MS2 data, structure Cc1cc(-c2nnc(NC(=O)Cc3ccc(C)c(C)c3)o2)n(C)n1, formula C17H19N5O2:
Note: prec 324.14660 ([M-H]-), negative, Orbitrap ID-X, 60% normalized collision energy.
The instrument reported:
small (0-5%) at m/z 41.99800	54.03433	81.04517	82.00394	95.06081	107.06069	135.06677.
medium (5-30%) at m/z 41.01400	68.00098	106.04037	145.06503.
large (30-100%) at m/z 163.06163	187.08663.
